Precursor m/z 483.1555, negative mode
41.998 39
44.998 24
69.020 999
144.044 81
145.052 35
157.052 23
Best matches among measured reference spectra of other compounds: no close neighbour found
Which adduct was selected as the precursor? [M+HCOO]-
Elemental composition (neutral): C22H23ClN6O2
Fragment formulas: 41.998 CNO-
Which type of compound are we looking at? Organoheterocyclic compounds > Indoles and derivatives > Indoles
Candidate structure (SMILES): COc1ccc2[nH]cc(CCNC(=O)CC(Cn3cnnn3)c3ccc(Cl)cc3)c2c1
Which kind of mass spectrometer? Orbitrap ID-X
Which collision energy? NCE 60
